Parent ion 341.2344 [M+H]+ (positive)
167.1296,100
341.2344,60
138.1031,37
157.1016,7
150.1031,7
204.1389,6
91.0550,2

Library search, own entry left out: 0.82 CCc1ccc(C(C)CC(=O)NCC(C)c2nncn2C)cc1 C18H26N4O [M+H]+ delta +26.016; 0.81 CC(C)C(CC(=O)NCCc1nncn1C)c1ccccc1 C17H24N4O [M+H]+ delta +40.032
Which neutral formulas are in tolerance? C20H28N4O (+2.4 ppm), C20H36S2 (+3.8 ppm), C12H32N6O3S (+4.3 ppm), C17H34F2O2S (+7.0 ppm), C17H32N4OS (-7.5 ppm); 20 CHNOPSFCl formulas within 10 ppm
Which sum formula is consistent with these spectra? C20H28N4O
Which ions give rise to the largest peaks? 204.1389 C13H18NO+; 167.1296 C8H15N4+; 157.1016 C12H13+; 150.1031 C8H12N3+; 138.1031 C7H12N3+
List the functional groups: alcohol; secondary amine; benzene ring
Canonical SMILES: OCC1(C(NCc2nnc3n2CCCCC3)c2ccccc2)CCC1
Instrument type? Bruker timsTOF Pro 2
Which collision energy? 20 eV
Collision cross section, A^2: 185.4
